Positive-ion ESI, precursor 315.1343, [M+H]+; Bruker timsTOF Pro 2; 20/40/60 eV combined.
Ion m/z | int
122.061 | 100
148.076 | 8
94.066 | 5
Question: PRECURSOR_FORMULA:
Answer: C17H19N2O4+
Question: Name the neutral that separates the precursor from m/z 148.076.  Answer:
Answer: C8H9NO3
Question: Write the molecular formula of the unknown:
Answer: C17H18N2O4
Question: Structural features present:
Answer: carboxylic acid; amide; benzene ring
Question: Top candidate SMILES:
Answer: Cc1ccc(C(=O)N2CCOc3ccccc3C2C(=O)O)n1C
